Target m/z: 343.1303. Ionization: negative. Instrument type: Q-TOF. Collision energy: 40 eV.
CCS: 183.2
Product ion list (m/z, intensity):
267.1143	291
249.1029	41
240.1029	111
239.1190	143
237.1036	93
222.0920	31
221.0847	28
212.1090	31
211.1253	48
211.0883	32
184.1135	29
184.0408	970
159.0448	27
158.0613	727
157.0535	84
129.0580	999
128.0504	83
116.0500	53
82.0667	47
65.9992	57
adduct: [M-H]-
formula: C18H20N2O5
groups: carboxylic acid; amide; methoxy; benzene ring; pyrrolidine
smiles: COCC1(C(=O)O)CCCN1C(=O)c1ncoc1-c1ccc(C)cc1
